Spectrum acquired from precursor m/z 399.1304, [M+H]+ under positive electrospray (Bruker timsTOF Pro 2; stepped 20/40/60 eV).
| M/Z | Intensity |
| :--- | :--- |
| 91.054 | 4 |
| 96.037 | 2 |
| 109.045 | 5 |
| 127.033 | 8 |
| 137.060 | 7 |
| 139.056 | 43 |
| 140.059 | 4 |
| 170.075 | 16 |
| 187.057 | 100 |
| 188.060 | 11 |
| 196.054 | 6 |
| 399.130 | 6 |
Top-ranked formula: C17H20F2N4O3S. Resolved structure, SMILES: COc1ccc(CNC(=O)N2CCN(c3nccs3)CC2)c(OC(F)F)c1.
